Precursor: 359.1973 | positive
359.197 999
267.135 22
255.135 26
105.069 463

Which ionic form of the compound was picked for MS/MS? [M+H]+
Exact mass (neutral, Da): 358.1906
Possible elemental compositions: C13H26N8O2S (+0.2 ppm), C17H27FN2O5 (-1.1 ppm), C21H22N6 (-1.6 ppm), C16H30F3O3P (+4.3 ppm); 28 CHNOPSFCl formulas within 5 ppm
Formula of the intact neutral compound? C21H22N6
Which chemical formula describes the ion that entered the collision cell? C21H23N6+
What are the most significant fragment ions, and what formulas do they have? 105.069 C8H9+
Identify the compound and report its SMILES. Cc1ccc(CNc2nc(Nc3ccc(C)cc3)c3cnn(C)c3n2)cc1
Instrument: Orbitrap ID-X
Collision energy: NCE 20
